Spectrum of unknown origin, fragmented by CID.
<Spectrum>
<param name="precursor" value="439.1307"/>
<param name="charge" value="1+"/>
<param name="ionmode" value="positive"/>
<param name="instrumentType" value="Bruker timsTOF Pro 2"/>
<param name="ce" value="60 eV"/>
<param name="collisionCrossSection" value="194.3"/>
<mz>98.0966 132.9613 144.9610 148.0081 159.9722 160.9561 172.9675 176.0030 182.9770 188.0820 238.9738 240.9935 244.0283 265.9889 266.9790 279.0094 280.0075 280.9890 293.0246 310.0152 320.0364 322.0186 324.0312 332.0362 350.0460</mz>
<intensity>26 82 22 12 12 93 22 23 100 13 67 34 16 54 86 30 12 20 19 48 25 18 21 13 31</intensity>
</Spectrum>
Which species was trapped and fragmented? [M+H]+. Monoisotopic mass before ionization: 438.1225. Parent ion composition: C20H25Cl2N4O3+. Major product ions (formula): 265.9889 C11H6Cl2N3O+; 160.9561 C6H3Cl2O+; 132.9613 C5H3Cl2+. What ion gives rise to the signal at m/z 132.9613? C5H3Cl2+. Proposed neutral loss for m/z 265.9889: C9H19NO2. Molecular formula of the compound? C20H24Cl2N4O3. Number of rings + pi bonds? 10. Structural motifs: amide, alcohol, tertiary amine, benzene ring, piperazine, aryl chloride. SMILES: CC1CN(C(=O)c2ccc(Oc3cccc(Cl)c3Cl)nn2)CCN1CC(C)(C)O. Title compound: 1-{4-[6-(2,3-dichlorophenoxy)pyridazine-3-carbonyl]-2-methylpiperazin-1-yl}-2-methylpropan-2-ol.
